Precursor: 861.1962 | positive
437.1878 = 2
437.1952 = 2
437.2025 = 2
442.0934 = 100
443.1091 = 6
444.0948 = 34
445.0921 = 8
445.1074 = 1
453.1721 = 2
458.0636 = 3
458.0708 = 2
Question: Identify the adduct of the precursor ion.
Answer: [2M+Na]+
Question: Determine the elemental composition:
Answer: C23H18ClN3O3
Question: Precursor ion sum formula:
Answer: C46H36Cl2N6NaO6+
Question: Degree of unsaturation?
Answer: 16
Question: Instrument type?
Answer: Bruker timsTOF Pro 2
Question: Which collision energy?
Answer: 20/40/60 eV combined
Question: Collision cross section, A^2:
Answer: 282.3
